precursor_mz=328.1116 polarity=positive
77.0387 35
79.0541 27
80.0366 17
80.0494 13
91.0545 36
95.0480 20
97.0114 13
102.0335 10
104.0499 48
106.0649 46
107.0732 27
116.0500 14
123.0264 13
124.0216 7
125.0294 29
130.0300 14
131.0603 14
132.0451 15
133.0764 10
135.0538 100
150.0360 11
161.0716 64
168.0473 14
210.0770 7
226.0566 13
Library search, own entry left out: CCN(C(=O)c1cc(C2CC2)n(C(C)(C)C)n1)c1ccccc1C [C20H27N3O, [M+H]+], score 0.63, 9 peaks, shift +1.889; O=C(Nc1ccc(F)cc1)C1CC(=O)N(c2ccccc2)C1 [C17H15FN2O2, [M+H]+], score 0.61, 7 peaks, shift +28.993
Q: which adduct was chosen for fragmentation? [M+H]+
Based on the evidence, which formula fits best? C17H17N3O2S
Which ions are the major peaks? 106.0649 C7H8N+, 104.0499 C7H6N+, 77.0387 C6H5+
Functional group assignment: amide, benzene ring, thiophene, pyrimidine
Structure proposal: CCc1c(C)sc2nc(-c3cccc(C(=O)NC)c3)[nH]c(=O)c12
MS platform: Bruker timsTOF Pro 2
CE: 60 eV
Collision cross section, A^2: 182.4
